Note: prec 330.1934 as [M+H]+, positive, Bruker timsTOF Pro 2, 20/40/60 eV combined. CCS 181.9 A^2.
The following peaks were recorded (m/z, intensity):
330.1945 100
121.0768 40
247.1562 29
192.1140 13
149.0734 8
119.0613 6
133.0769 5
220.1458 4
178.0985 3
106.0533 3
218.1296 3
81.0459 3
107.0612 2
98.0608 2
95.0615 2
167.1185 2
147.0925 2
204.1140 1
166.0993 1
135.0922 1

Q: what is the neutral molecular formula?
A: C17H23N5O2
Q: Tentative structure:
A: Cc1cc(CN2CCN(C(=O)C3CCCc4nccn43)CC2)no1
